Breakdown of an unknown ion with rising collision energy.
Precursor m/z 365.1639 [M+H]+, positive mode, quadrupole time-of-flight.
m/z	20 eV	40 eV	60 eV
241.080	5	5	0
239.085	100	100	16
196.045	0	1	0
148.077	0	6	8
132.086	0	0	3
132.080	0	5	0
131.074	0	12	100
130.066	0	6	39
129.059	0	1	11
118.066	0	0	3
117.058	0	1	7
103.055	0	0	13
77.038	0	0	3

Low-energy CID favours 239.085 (C11H15N2O2S+), whereas high-energy CID favours 131.074 (C9H9N+).
{"formula": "C17H24N4O3S", "smiles": "CCCCc1noc(CN2CCc3ccc(S(=O)(=O)NCC)cc32)n1"}
